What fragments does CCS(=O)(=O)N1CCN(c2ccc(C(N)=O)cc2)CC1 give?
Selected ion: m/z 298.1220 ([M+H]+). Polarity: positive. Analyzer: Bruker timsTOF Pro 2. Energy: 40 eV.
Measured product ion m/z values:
(163.0873,100) "C9H11N2O+"
(160.1001,33) "C10H12N2+"
(120.0812,17) "C8H10N+"
(281.0954,9) "C13H17N2O3S+"
(150.0789,5) "C8H10N2O+"
(149.0719,4) "C8H9N2O+"
CCS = 169.6
